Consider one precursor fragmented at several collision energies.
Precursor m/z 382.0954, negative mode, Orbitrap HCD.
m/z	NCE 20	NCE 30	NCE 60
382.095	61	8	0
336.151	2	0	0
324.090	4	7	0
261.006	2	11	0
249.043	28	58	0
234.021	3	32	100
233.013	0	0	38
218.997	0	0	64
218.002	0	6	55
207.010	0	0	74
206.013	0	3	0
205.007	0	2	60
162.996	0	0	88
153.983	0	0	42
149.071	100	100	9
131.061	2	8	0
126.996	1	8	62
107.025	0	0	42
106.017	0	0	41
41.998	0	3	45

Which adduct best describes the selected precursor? [M-H]-
Interpreted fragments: 261.006 C12H6ClN2O3-, 249.043 C12H10ClN2O2-, 233.013 C11H6ClN2O2-, 218.002 C11H5ClNO2-, 205.007 C11H6ClO2-, 162.996 C9H4ClO-, 126.996 C6H4ClO-, 107.025 C5H3N2O-
State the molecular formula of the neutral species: C20H18ClN3O3
In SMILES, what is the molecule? COc1ccc(-c2ccc(C=NNC(=O)CNc3ccccc3)o2)cc1Cl
